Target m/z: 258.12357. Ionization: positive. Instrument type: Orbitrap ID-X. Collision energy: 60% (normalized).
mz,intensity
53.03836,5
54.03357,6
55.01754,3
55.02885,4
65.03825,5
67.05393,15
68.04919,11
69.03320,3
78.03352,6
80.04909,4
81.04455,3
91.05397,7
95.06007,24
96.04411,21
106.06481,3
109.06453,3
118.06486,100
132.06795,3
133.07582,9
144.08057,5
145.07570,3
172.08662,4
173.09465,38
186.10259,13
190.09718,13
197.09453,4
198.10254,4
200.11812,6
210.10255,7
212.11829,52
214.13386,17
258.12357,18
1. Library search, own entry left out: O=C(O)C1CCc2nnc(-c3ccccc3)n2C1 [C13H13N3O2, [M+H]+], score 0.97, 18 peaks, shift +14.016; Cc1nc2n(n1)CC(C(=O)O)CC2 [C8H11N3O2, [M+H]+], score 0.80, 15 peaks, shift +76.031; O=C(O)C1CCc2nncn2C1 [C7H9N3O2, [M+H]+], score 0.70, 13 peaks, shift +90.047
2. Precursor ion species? [M+H]+
3. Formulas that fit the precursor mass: C14H15N3O2 (-0.5 ppm), C6H17ClFN7O (-1.6 ppm), C11H19ClF3N (+1.9 ppm), C9H15F4N3O (+4.5 ppm), C11H16FN3O3 (-5.0 ppm); 9 CHNOPSFCl formulas within 5 ppm
4. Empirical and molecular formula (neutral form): C14H15N3O2
5. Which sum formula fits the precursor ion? C14H16N3O2+
6. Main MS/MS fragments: 214.13386 C13H16N3+, 212.11829 C13H14N3+, 173.09465 C10H11N3+
7. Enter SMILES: n1nc2n(c1-c1cccc(C)c1)CC(C(=O)O)CC2
